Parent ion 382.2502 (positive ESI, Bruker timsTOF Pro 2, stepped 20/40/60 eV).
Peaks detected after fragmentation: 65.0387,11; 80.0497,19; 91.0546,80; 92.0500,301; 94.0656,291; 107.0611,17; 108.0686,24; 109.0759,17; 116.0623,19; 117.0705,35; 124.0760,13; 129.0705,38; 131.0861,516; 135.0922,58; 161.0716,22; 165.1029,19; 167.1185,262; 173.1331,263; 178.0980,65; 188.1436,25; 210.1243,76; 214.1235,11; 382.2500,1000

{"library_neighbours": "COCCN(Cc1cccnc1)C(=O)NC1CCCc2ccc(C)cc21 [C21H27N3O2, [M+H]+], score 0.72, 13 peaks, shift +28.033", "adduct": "[M+H]+", "candidate_formulas": "C16H31N9S (+1.6 ppm), C23H31N3O2 (+3.4 ppm), C20H32F5N (-6.7 ppm), C28H31N (-7.2 ppm), C17H36ClN3O4 (+9.2 ppm); 33 CHNOPSFCl formulas within 10 ppm", "formula": "C23H31N3O2", "diagnostic_ions": "91.0546 = benzyl/tropylium", "smiles": "COCCN(Cc1cccnc1)C(=O)NC1CCCc2ccc(C(C)C)cc21"}
